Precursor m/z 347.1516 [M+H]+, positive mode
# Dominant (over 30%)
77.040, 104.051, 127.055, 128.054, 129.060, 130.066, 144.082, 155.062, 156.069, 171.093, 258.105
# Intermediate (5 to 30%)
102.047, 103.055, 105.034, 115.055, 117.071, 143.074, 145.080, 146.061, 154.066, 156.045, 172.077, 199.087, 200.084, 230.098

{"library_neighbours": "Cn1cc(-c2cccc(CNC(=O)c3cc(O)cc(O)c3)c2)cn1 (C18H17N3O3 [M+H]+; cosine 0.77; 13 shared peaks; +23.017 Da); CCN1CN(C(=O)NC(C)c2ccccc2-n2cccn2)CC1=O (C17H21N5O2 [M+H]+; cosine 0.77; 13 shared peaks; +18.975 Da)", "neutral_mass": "346.1430", "candidate_formulas": "C9H23FN6O5S (+2.5 ppm), C20H18N4O2 (+3.9 ppm), C17H28ClO3P (-6.2 ppm), C15H26F4S2 (+9.0 ppm); 72 CHNOPSFCl formulas within 10 ppm", "formula": "C20H18N4O2", "fragments": "156.069 C10H8N2+, 155.062 C10H7N2+, 130.066 C9H8N+, 104.051 C7H6N+, 77.040 C6H5+", "diagnostic_ions": "77.040 = phenyl", "smiles": "CC(NC(=O)c1cnnc(-c2ccccc2)c1)(C(N)=O)c1ccccc1", "instrument": "Bruker timsTOF Pro 2", "collision_energy": "60 eV", "ccs": "189.7"}
